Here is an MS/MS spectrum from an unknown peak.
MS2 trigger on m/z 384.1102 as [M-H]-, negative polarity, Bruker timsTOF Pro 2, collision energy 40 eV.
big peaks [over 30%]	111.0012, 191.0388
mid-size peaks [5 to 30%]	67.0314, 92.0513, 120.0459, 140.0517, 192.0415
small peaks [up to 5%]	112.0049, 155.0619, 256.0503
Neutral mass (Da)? 385.1169. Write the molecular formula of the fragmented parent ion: C18H18ClF3N3O-. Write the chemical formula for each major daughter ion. 155.0619 C10H7N2-, 140.0517 C7H7FNO-, 111.0012 C6H4Cl-. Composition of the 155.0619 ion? C10H7N2-. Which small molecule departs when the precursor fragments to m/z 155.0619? C8H11ClF3NO. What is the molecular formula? C18H19ClF3N3O. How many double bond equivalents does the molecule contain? 9. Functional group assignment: amide; benzene ring; imidazole; trifluoromethyl; aryl chloride. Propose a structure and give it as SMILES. O=C(NCC(c1ccc(Cl)cc1)n1ccnc1)C1CCCC1C(F)(F)F. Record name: rac-(1R,2R)-N-[2-(4-chlorophenyl)-2-(1H-imidazol-1-yl)ethyl]-2-(trifluoromethyl)cyclopentane-1-carboxamide.
